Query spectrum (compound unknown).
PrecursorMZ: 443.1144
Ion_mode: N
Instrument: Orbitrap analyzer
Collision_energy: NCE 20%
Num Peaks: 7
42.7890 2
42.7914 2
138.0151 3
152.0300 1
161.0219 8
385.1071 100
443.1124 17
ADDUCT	[M-H]-
FORMULA	C21H23F3O5S
NAME	Seladelpar
SMILES	CCOC(COc1ccc(C(F)(F)F)cc1)CSc1ccc(OCC(=O)O)c(C)c1
